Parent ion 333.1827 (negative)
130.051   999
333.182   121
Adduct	[M-H]-
Candidate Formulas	C18H26N2O4 (+2.2 ppm), C13H27ClN6O2 (+4.7 ppm), C18H26F4O (-6.0 ppm), C11H23FN8O3 (+6.8 ppm); 28 CHNOPSFCl formulas within 10 ppm
Formula	C18H26N2O4
Smiles	CC(C)(CC)c1ccc(CNC(=O)N2CCOC(C(=O)O)C2)cc1
Instrument	Bruker timsTOF Pro 2
Collision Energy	20 eV
Ccs	189.1
